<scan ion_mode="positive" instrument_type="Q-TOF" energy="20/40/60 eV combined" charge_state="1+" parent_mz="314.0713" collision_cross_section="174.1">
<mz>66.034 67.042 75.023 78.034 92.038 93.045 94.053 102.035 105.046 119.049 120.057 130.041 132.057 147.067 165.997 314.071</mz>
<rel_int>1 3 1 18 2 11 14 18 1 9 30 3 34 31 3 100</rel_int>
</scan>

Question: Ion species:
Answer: [M+H]+
Question: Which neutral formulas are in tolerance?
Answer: C8H17Cl2N7S (-0.9 ppm), C14H11N5O2S (+2.2 ppm), C16H9F2N3O2 (-7.2 ppm); 66 CHNOPSFCl formulas within 10 ppm
Question: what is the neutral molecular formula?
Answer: C14H11N5O2S
Question: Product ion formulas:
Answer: 147.067 C7H7N4+; 132.057 C7H6N3+; 120.057 C6H6N3+
Question: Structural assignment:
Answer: N#Cc1ccc(S(=O)(=O)NCc2nnc3ccccn23)cc1
